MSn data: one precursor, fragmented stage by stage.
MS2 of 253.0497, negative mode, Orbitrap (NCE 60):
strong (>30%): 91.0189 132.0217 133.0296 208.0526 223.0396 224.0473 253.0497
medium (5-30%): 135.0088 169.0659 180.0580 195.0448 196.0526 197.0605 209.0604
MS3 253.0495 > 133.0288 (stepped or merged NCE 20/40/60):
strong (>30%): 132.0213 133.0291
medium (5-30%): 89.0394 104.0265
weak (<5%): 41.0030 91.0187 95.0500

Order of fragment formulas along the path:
C15H9O4- -(C7H4O2)-> C8H5O2-
- So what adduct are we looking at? [M-H]-
- Which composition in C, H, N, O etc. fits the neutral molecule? C15H10O4
- Which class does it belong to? Phenylpropanoids and polyketides > Isoflavonoids > Isoflav-2-enes
- Annotation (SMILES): O=c1c(-c2ccc(O)cc2)coc2cc(O)ccc12
- Identify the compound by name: daidzein
- What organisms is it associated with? Glycine max, Trifolium pratense, Pueraria montana and others
